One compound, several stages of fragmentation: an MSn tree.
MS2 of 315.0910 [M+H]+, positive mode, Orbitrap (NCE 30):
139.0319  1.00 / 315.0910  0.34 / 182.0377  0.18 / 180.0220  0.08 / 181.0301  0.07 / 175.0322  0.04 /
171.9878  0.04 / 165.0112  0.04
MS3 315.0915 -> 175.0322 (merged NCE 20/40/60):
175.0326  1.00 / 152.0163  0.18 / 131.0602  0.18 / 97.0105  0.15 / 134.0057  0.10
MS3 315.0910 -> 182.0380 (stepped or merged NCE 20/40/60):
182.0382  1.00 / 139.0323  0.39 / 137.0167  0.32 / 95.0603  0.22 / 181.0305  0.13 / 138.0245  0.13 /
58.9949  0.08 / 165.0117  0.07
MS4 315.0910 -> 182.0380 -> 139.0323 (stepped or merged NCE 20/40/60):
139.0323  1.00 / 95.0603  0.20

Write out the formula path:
C15H15N4O2S+ -(C8H7NO)-> C7H8N3OS+ -(CHNO)-> C6H7N2S+
Formula:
C15H14N4O2S
Inferred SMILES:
COc1cccc(C=NNC(=O)c2c(C)nc3sccn23)c1
